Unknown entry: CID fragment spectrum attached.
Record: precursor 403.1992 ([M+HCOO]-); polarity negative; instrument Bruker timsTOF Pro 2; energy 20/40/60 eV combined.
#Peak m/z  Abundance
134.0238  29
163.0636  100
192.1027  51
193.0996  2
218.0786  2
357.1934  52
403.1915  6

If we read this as [M+HCOO]-, the neutral should be 403.1992 - 44.9982 = 358.2010 Da.
Of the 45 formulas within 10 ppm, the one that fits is C19H26N4O3 (+1.4 ppm, RDBE 9).
Here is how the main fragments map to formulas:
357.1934 C19H25N4O3-, loss of formic acid from the adduct (CH2O2)
192.1027 C11H14NO2-, loss of C9H13N3O3
163.0636 C7H7N4O-, loss of C13H20O4
Fragment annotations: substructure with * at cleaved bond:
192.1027 *NC1CCOc2ccc(OCC)cc21
Assigned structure C(C)Oc1ccc2c(c1)C(NC(=O)NCc1c(C)nn(C)c1C)CCO2; molecular formula C19H26N4O3.
